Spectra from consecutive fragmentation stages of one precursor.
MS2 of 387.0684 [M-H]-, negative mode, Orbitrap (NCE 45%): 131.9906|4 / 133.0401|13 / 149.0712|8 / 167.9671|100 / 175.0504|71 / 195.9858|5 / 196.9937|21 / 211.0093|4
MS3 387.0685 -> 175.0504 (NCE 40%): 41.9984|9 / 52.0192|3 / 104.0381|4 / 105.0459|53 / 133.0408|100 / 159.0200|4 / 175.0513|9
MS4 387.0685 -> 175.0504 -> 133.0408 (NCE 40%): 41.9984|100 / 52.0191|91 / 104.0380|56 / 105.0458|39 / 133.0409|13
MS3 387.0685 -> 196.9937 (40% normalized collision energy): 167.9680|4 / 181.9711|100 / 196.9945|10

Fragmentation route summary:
C18H16ClN4O2S- -(C9H9ClN2S)-> C9H7N2O2- -(C2H2O)-> C7H5N2O-
C18H16ClN4O2S- -(C10H10N2O2)-> C8H6ClN2S-
1. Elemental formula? C18H17ClN4O2S
2. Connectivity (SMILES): CC(=O)Nc1ccc(NC(=O)CN(C)c2nc3c(Cl)cccc3s2)cc1
